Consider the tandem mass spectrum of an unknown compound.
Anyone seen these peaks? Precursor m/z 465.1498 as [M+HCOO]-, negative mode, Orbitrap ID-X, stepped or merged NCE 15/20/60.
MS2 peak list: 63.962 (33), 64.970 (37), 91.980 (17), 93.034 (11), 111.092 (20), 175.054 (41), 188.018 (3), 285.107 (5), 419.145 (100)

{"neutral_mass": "420.1519", "fragments": "419.145 C21H24FN2O4S-; 111.092 C6H11N2-; 91.980 CH2NO2S-; 64.970 HO2S-; 63.962 O2S-", "neutral_losses": "CH2O2 (formic acid from the adduct) to 419.145", "formula": "C21H25FN2O4S", "groups": "amide, sulfonamide, benzene ring, piperidine, aryl fluoride", "smiles": "O=C(COc1ccccc1)N1CCC(CNS(=O)(=O)Cc2cccc(F)c2)CC1"}
